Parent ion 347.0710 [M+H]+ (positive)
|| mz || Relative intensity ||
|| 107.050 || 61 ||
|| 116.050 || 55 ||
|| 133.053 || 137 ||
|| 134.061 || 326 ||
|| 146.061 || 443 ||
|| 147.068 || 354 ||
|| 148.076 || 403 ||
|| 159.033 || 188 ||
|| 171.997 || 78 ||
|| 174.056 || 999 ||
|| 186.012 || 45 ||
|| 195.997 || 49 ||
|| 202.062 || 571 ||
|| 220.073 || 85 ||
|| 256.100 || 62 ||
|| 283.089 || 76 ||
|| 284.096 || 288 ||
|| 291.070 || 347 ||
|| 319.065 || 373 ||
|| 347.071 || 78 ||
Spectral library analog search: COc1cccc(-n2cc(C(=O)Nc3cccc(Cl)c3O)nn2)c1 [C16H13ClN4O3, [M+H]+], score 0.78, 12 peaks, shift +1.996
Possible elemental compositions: C16H12ClFN4O2 (+1.3 ppm), C16H14N2O5S (+4.0 ppm), C17H15FN2OS2 (+7.9 ppm), C8H13F3N6O4S (-9.8 ppm); 120 CHNOPSFCl formulas within 10 ppm
Elemental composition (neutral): C16H12ClFN4O2
Top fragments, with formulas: 202.062 C10H8N3O2+; 171.997 C7H4ClFNO+
Sum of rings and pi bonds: 12
Suggested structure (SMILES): Clc1c(F)cccc1NC(=O)c1cn(-c2cccc(OC)c2)nn1
Which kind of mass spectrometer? Bruker timsTOF Pro 2
Energy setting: 20 eV
CCS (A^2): 179.6
